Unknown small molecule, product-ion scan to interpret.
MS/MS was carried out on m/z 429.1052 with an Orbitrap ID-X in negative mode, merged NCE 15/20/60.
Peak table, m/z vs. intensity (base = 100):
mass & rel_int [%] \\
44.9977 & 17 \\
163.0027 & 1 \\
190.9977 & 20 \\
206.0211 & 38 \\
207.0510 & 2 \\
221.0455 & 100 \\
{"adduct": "[M+HCOO]-", "neutral_mass": "384.1056", "precursor_ion": "C18H21O12-", "fragments": "221.0455 C11H9O5-, 206.0211 C10H6O5-, 44.9977 CHO2-", "formula": "C17H20O10", "rdbe": "8", "class": "Coumarin glycosides", "np_class": "Shikimates and Phenylpropanoids; Coumarins; Simple coumarins", "groups": "alcohol; methoxy; glycoside; benzene ring", "smiles": "COc1cc2ccc(=O)oc2c(OC)c1OC1OC(CO)C(O)C(O)C1O", "name": "Calycanthoside", "reported_from": "Eleutherococcus senticosus, Salsola laricifolia and 1 more"}
